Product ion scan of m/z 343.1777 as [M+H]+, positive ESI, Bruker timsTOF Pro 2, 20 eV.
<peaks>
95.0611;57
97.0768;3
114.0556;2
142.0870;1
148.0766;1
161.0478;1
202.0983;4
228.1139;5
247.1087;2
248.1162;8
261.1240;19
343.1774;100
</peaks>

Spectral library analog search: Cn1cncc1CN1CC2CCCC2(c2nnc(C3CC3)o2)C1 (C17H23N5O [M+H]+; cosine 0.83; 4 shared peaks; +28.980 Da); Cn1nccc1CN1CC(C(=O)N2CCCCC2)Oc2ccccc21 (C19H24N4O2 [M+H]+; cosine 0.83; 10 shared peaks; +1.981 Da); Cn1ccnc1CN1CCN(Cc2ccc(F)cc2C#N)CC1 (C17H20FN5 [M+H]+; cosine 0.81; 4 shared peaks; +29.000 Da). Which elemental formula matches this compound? C18H22N4O3. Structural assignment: Cn1nccc1CN1CC(C(=O)N2CCOCC2)Oc2ccccc21.
